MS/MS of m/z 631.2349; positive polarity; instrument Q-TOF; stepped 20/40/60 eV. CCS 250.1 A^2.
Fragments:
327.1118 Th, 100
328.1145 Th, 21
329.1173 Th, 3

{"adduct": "[2M+Na]+", "formula": "C16H17FN2O3", "fragments": "327.1118 C16H17FN2NaO3+"}
